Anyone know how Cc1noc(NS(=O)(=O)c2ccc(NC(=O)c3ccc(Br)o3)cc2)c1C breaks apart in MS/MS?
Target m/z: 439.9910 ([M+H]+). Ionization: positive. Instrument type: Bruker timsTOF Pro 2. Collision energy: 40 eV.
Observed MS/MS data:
high [above 30% of base peak]: m/z 172.924 [C5H2BrO2+]; 263.966 [C11H7BrNO2+]
mid [5-30%]: m/z 112.064 [C5H8N2O+]; 113.072 [C5H9N2O+]; 157.053; 185.047; 279.961
low [below 5%]: m/z 129.057; 265.983 [C11H9BrNO2+]; 327.927 [C11H7BrNO4S+]; 439.991 [C16H15BrN3O5S+]
CCS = 187.1
